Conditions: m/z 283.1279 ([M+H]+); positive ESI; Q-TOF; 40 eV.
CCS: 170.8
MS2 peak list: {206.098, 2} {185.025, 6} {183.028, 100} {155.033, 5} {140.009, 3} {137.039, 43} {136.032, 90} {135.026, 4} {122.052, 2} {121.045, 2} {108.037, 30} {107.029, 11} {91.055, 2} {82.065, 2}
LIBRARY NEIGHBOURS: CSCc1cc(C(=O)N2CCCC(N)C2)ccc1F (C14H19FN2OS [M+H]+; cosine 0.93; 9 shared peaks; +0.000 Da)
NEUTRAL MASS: 282.1202
FORMULA: C14H19FN2OS
FRAGMENTS: 183.028 C9H8FOS+, 137.039 C8H6FO+, 136.032 C8H5FO+, 108.037 C7H5F+, 107.029 C7H4F+
SMILES: CSCc1cc(C(=O)N2CCC(CN)C2)ccc1F
